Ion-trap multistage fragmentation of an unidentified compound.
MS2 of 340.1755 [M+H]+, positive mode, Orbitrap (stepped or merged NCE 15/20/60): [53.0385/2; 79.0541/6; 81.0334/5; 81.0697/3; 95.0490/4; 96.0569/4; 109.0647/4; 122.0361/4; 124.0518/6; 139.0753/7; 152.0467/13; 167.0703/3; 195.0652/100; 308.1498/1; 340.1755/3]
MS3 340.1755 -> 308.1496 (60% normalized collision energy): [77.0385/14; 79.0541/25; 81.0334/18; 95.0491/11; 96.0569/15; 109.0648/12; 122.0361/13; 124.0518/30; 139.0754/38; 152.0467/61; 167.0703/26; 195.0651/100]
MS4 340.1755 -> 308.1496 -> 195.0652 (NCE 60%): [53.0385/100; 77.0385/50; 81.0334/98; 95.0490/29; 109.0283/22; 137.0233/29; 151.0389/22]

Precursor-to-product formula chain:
C17H26NO6+ -(CH4O)-> C16H22NO5+ -(C6H11NO)-> C10H11O4+
formula	C17H25NO6
smiles	COC(=O)C(CC(C)C)NC(=O)c1cc(OC)c(OC)c(OC)c1
